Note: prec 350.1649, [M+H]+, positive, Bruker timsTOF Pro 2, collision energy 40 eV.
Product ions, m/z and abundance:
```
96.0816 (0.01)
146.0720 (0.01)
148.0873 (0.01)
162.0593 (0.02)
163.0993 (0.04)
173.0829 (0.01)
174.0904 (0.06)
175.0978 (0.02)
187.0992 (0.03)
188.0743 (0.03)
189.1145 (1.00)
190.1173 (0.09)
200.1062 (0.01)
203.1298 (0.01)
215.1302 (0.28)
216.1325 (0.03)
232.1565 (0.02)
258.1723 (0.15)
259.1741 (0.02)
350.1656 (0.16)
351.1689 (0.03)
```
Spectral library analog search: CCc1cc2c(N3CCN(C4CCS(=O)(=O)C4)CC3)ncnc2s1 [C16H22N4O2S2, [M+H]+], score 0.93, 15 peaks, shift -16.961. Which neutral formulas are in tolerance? C11H26F2N3O5P (-0.5 ppm), C16H23N5O2S (+1.1 ppm), C19H25FNO2P (-8.8 ppm), C13H24ClF4N3O (+9.2 ppm); 53 CHNOPSFCl formulas within 10 ppm. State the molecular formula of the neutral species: C16H23N5O2S. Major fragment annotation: 258.1723 C14H20N5+; 215.1302 C12H15N4+; 189.1145 C10H13N4+; 163.0993 C8H11N4+. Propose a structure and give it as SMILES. CCc1c[nH]c2ncnc(N3CCN(C4CCS(=O)(=O)C4)CC3)c12. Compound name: 3-(4-{5-ethyl-7H-pyrrolo[2,3-d]pyrimidin-4-yl}piperazin-1-yl)-1lambda6-thiolane-1,1-dione.
